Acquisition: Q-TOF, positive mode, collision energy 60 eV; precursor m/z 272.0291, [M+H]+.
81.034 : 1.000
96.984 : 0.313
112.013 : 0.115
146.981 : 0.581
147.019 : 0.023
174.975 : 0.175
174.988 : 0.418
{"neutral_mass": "271.0212", "formula": "C12H8ClF2NO2", "fragments": "146.981 C6H2ClF2+; 112.013 C6H2F2+; 81.034 C5H5O+", "smiles": "O=C(NCc1ccco1)c1cc(F)c(F)cc1Cl"}
